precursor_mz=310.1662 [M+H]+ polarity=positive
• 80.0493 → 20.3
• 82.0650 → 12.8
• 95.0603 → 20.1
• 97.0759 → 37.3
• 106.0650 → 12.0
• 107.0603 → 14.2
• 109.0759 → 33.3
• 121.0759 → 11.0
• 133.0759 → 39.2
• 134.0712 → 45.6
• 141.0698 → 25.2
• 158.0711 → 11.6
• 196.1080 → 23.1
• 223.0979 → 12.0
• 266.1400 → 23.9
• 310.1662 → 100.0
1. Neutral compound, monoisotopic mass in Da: 309.1590
2. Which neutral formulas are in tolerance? C17H19N5O (-0.1 ppm), C12H19F4N5 (+4.1 ppm), C16H23NO5 (+4.2 ppm), C14H25F2NO2S (+4.9 ppm); 11 CHNOPSFCl formulas within 5 ppm
3. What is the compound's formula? C17H19N5O
4. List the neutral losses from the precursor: C4H9NO (morpholine) to 223.0979
5. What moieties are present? benzene ring, morpholine, pyrimidine
6. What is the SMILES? Cc1ccc(-c2nc3nc(C)cc(N4CCOCC4)n3n2)cc1
7. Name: 4-[5-methyl-2-(4-methylphenyl)-[1,2,4]triazolo[1,5-a]pyrimidin-7-yl]morpholine
8. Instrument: Orbitrap ID-X
9. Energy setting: 60% (normalized)
